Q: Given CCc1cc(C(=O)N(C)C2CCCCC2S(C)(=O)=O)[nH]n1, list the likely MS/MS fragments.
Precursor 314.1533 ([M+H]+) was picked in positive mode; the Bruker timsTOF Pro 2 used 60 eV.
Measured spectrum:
strong (>30%): 123.056 [C6H7N2O+]
medium (5-30%): 112.112 [C7H14N+] 81.070 [C6H9+] 108.032 [C5H4N2O+]
weak (<5%): 67.029 [C3H3N2+] 79.054 [C6H7+] 70.065 [C4H8N+]
CCS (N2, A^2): 170.2
